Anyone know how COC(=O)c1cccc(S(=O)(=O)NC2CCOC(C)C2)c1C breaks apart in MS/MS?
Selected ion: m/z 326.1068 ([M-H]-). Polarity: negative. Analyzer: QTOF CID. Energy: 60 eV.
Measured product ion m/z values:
# intermediate (5–30 %)
77.967 [NO2S-], 129.059, 188.070
# dominant (> 30 %)
63.963 [O2S-], 106.042 [C7H6O-], 115.041, 116.049, 174.055
CCS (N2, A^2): 175.9
